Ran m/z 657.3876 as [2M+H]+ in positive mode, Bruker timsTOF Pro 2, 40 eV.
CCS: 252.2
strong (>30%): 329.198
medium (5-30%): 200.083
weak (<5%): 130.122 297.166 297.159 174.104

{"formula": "C18H24N4O2", "rdbe": "9", "smiles": "COC1CCCCC1NC(=O)NCc1cccc(-n2ccnc2)c1"}
